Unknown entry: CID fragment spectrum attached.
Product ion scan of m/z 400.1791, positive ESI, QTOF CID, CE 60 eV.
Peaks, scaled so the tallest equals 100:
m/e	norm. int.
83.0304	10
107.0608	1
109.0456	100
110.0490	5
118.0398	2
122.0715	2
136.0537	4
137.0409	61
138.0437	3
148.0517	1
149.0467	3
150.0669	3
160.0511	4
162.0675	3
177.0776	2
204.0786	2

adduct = [M+H]+
formula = C20H22FN5O3
smiles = Cc1c(F)cccc1C(=O)NC(C)C1CN(c2ncnc3onc(C)c23)CCO1
